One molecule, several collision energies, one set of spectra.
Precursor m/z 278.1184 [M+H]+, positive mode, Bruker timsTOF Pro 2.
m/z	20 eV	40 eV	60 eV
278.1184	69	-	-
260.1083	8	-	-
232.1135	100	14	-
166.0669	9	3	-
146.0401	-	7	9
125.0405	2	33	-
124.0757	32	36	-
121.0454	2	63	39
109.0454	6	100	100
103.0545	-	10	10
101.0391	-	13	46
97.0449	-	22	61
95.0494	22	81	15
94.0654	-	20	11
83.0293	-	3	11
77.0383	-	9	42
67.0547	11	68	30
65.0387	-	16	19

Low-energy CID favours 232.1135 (C14H15FNO+), whereas high-energy CID favours 109.0454 (C7H6F+).
Which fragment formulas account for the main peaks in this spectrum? 232.1135 C14H15FNO+, 125.0405 C7H6FO+, 124.0757 C7H10NO+, 121.0454 C8H6F+, 109.0454 C7H6F+, 103.0545 C8H7+, 101.0391 C8H5+, 97.0449 C6H6F+. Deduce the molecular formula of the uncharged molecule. C15H16FNO3. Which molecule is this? 2-(4-fluorophenyl)-3-({spiro[2.2]pentan-1-yl}formamido)propanoic acid. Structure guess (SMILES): O=C(O)C(CNC(=O)C1CC12CC2)c1ccc(F)cc1.
